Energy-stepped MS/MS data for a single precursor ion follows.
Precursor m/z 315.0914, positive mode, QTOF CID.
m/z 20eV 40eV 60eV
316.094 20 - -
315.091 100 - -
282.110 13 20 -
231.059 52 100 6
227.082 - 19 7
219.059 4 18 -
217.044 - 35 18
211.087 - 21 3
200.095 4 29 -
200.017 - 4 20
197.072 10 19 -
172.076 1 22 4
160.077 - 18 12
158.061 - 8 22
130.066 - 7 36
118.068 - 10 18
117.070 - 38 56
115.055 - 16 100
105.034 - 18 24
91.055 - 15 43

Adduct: [M+H]+
Formula: C15H14N4O2S
Name: 5-methyl-2-{[(5-methyl-1,3,4-oxadiazol-2-yl)methyl]sulfanyl}-6-phenyl-1,4-dihydropyrimidin-4-one
Smiles: Cc1nnc(CSc2nc(=O)c(C)c(-c3ccccc3)[nH]2)o1
